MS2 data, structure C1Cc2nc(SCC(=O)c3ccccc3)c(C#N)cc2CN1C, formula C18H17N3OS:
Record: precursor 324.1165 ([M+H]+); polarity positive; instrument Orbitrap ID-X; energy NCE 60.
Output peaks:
- +++ (above 30% of base peak): 105.0334 [C7H5O+], 281.0747 [C16H13N2OS+]
- ++ (5-30%): 44.0495 [C2H6N+], 95.0490, 175.0327 [C9H7N2S+], 203.0275 [C10H7N2OS+], 280.0669 [C16H12N2OS+], 283.0903 [C16H15N2OS+], 295.0903 [C17H15N2OS+]
- + (below 5%): 77.0385 [C6H5+], 91.0542 [C7H7+], 176.0406 [C9H8N2S+], 177.0483 [C9H9N2S+], 178.0562 [C9H10N2S+], 205.0433 [C10H9N2OS+], 221.0380, 279.0590 [C16H11N2OS+], 293.0747 [C17H13N2OS+], 308.0852 [C17H14N3OS+]
